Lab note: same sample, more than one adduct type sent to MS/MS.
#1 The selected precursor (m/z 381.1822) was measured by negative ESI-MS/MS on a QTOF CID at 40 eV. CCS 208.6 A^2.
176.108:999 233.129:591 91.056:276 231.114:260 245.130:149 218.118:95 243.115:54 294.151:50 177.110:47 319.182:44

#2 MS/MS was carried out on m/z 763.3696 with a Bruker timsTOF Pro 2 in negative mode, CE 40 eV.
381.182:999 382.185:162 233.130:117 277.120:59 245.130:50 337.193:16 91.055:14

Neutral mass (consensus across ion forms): 382.1895 from 381.1822 as [M-H]-, 382.1884 from 763.3696 as [2M-H]-
What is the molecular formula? C22H26N2O4
Fragmentation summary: from the [2M-H]- precursor, 381.182 C22H25N2O4-; 277.120 C14H17N2O4-; 245.130 C14H17N2O2-; 233.130 C13H17N2O2-
Canonical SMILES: O=C(O)CN(CCc1ccccc1)C(=O)c1ccc(CN2CCOCC2)cc1
What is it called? 2-(1-{4-[(morpholin-4-yl)methyl]phenyl}-N-(2-phenylethyl)formamido)acetic acid
